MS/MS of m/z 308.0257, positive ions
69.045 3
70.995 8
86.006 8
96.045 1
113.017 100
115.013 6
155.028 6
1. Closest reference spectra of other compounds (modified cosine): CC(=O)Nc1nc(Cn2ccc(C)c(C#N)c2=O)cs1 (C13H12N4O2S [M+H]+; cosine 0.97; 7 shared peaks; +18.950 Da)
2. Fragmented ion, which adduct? [M+H]+
3. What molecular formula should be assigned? C13H10ClN3O2S
4. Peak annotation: 155.028 C6H7N2OS+; 113.017 C4H5N2S+; 86.006 C3H4NS+
5. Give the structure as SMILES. CC(=O)Nc1nc(COc2ccc(C#N)c(Cl)c2)cs1
6. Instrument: Bruker timsTOF Pro 2
7. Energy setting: 40 eV
8. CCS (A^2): 174.2
